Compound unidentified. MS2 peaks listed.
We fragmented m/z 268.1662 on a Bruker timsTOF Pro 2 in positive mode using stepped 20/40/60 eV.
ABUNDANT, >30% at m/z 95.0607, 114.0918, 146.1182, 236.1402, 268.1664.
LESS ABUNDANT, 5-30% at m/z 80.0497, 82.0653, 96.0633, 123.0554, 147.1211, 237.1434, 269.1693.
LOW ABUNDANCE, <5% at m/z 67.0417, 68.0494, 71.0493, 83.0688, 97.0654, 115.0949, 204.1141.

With [M+H]+ as the ion type, we get M = 268.1662 - 1.0073 = 267.1589.
10 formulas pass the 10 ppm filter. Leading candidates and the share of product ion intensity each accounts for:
C13H21N3O3 +2.4 ppm, 90%
C7H22N7O2P +6.2 ppm, 47%
C11H18FN7 -6.9 ppm, 38%
Fragment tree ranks C13H21N3O3 first (+2.4 ppm, RDBE 5).
Sub-formulas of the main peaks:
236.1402 C12H18N3O2+, loss of methanol (CH4O)
146.1182 C7H16NO2+, loss of C6H6N2O
114.0918 C6H12NO+, loss of C7H10N2O2
95.0607 C5H7N2+, loss of C8H15NO3
82.0653 C5H8N+, loss of C8H14N2O3
Solution: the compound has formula C13H21N3O3 and SMILES COCC1CC(OC)CN1C(=O)Cc1ccn(C)n1.
The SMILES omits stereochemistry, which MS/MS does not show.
